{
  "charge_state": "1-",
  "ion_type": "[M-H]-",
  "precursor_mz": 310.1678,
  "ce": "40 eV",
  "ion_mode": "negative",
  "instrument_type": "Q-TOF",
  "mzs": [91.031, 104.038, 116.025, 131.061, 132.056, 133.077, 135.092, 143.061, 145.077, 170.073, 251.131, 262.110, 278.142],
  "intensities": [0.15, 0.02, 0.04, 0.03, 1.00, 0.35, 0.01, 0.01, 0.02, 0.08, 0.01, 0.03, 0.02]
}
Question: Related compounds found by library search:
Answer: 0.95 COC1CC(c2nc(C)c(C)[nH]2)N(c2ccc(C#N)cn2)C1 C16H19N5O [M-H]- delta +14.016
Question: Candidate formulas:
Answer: C9H23ClFN9 (+0.6 ppm), C17H21N5O (+1.5 ppm), C9H25N7O3S (+3.6 ppm), C14H25N5OS (-9.3 ppm); 20 CHNOPSFCl formulas within 10 ppm
Question: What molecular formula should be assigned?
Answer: C17H21N5O
Question: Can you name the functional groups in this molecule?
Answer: methoxy; nitrile; pyridine; pyrrolidine; imidazole
Question: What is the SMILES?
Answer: COC1CC(c2nc(C)c(C)[nH]2)N(c2ccc(C#N)c(C)n2)C1
